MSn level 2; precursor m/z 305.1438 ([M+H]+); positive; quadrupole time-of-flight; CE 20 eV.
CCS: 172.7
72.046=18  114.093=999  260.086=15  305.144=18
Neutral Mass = 304.1358
Formula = C15H20N4OS
Fragments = 114.093 C6H12NO+
Name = N,N-dimethyl-4-{[5-(4-methylphenyl)-4H-1,2,4-triazol-3-yl]sulfanyl}butanamide
Smiles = c1(C)ccc(-c2nnc(SCCCC(=O)N(C)C)[nH]2)cc1
